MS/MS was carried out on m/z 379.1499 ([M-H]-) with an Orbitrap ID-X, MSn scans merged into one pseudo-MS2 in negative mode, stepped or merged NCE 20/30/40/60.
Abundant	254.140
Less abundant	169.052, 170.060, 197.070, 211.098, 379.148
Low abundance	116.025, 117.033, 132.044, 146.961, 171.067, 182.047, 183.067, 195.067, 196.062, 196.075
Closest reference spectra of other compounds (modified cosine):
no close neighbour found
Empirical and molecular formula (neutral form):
C17H19F3N6O
The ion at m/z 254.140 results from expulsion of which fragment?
C3H2F3NO
Annotated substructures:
urea, pyrrolidine, imidazole, trifluoromethyl
Inferred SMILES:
CCC1CN(C(=O)NCC(F)(F)F)CC1c1cnc2cnc3[nH]ccc3n12
So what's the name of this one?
Upadacitinib
